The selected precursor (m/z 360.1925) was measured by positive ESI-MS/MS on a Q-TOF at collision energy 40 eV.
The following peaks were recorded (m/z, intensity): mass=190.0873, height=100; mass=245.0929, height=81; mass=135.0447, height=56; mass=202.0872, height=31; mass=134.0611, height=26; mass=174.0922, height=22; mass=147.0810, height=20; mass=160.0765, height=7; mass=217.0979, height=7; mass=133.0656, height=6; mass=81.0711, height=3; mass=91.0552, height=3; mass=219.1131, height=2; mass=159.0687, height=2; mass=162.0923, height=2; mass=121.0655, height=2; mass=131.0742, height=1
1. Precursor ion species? [M+H]+
2. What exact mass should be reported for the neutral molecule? 359.1845
3. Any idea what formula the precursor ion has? C19H26N3O4+
4. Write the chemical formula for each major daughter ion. 245.0929 C13H13N2O3+, 202.0872 C12H12NO2+, 190.0873 C11H12NO2+, 174.0922 C11H12NO+, 134.0611 C8H8NO+
5. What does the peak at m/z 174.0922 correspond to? C11H12NO+
6. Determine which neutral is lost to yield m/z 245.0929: C6H13NO
7. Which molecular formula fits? C19H25N3O4
8. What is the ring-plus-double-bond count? 9
9. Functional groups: alcohol, methoxy, urea, benzene ring
10. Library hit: 1-(4-hydroxycyclohexyl)-3-{2-[2-(4-methoxyphenyl)-1,3-oxazol-4-yl]ethyl}urea
11. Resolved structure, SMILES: COc1ccc(-c2nc(CCNC(=O)NC3CCC(O)CC3)co2)cc1
